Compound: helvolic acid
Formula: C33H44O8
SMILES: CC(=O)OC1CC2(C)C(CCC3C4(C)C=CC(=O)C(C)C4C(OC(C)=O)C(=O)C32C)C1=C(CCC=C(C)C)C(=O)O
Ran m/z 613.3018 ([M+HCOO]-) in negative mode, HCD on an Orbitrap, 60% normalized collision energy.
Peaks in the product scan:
59.013	100
121.066	10
135.081	15
161.060	9
187.076	4
217.122	4
373.215	3
